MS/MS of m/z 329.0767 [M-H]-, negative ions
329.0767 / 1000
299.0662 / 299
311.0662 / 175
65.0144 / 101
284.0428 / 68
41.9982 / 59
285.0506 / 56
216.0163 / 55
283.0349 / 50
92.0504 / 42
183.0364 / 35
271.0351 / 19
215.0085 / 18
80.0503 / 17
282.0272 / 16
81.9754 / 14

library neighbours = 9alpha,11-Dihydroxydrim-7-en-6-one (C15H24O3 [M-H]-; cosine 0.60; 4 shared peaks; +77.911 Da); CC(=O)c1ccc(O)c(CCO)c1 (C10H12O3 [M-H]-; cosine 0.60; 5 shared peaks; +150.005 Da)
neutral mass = 330.0838
formula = C17H15FN2O2S
fragments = 311.0662 C17H12FN2OS-; 299.0662 C16H12FN2OS-; 284.0428 C15H9FN2OS-
neutral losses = H2O (water) to 311.0662, CH2O (formaldehyde) to 299.0662
smiles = O=c1[nH]c(C2CCOCC2)nc2cc(-c3ccc(F)cc3)sc12
instrument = Orbitrap ID-X, MSn scans merged into one pseudo-MS2
collision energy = merged NCE 20/40/60
